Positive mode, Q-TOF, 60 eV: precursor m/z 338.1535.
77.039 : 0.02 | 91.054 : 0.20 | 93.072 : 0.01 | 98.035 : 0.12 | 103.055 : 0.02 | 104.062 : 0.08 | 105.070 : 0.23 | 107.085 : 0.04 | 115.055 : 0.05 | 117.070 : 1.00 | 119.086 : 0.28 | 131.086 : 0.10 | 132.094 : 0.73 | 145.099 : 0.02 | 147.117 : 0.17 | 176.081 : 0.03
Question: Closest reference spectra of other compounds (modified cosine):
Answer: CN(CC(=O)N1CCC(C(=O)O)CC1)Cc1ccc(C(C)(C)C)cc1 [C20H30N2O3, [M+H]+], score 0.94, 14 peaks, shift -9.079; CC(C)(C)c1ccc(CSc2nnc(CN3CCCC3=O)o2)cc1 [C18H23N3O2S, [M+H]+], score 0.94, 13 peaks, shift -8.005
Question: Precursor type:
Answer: [M+H]+
Question: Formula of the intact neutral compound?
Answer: C16H23N3O3S
Question: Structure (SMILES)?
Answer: CCCn1c(O)nnc1S(=O)(=O)Cc1ccc(C(C)(C)C)cc1
